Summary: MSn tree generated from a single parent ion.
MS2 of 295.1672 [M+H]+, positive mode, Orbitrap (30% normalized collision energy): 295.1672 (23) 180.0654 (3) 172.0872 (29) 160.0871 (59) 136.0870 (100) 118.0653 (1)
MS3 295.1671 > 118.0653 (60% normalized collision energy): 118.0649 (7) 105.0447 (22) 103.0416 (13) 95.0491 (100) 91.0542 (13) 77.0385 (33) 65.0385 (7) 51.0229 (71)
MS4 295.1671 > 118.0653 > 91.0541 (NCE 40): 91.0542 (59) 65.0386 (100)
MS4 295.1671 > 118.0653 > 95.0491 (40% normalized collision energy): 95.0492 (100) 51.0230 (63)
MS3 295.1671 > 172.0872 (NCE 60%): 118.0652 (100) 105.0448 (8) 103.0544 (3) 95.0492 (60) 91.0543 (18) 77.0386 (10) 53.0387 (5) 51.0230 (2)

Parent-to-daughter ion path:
C16H19N6+ -(C6H9N3)-> C10H10N3+
Formula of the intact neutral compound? C16H18N6
What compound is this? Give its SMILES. Cc1cc(NCc2nnc(-c3ccccc3)n2C)nc(C)n1
